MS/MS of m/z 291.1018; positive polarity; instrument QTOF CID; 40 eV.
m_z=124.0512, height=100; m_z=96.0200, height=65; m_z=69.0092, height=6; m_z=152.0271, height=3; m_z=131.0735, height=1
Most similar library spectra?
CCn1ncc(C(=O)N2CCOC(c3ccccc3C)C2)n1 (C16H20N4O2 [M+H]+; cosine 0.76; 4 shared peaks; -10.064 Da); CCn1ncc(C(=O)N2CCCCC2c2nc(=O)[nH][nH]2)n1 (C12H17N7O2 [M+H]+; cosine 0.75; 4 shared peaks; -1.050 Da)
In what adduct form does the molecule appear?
[M+H]+
Based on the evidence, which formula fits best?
C14H15ClN4O
What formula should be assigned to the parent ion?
C14H16ClN4O+
Product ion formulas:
152.0271 C8H7ClN+; 124.0512 C5H6N3O+; 96.0200 C3H2N3O+
Which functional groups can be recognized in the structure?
amide; benzene ring; aryl chloride
Canonical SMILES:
CCn1ncc(C(=O)N2c3ccc(Cl)cc3CC2C)n1
Compound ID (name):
5-chloro-1-(2-ethyl-2H-1,2,3-triazole-4-carbonyl)-2-methyl-2,3-dihydro-1H-indole
